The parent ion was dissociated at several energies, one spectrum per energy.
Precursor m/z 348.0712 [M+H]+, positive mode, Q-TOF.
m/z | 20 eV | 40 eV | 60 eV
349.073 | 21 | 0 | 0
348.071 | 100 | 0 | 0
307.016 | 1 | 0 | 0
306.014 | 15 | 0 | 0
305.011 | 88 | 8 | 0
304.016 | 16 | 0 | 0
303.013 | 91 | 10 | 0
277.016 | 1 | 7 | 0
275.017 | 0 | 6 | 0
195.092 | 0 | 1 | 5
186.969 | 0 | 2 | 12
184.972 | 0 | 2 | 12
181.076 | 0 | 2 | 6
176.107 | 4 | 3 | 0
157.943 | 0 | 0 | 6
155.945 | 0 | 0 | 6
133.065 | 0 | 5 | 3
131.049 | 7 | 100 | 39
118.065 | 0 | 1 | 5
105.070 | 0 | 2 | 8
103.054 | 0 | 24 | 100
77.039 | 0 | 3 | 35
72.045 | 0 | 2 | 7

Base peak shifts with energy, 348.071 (C16H19BrN3O+) first, then 103.054 (C8H7+) at the top of the ramp.
Fragments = 303.013 C14H12BrN2O+; 184.972 C6H6BrN2+; 131.049 C9H7O+; 103.054 C8H7+; 77.039 C6H5+
Formula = C16H18BrN3O
Smiles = CN(C)C(=O)c1cccc(CCNc2ccc(Br)cn2)c1
